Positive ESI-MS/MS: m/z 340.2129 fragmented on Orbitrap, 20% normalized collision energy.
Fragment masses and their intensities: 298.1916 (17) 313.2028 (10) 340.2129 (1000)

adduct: [M+H]+
candidate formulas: C15H30FNO6 (-0.3 ppm), C19H25N5O (-0.8 ppm), C11H27ClFN9 (-1.7 ppm), C18H29NO5 (+3.1 ppm); 10 CHNOPSFCl formulas within 5 ppm
formula: C19H25N5O
groups: amide, secondary amine, benzene ring, piperidine
smiles: O=C(Cc1ccc(-n2cnnc2)cc1)N1CCC2(CCNCC2)CC1
